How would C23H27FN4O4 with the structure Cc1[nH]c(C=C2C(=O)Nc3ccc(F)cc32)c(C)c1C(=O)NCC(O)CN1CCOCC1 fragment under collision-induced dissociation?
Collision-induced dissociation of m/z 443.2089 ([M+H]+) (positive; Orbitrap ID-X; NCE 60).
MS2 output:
30-100%: 283.0884. 5-30%: 144.1021 189.0463 214.0668 227.0984 238.0668 255.0933. 0-5%: 100.0758 126.0915 161.1287 200.0874 210.0719 228.0824 237.0829 240.0701.
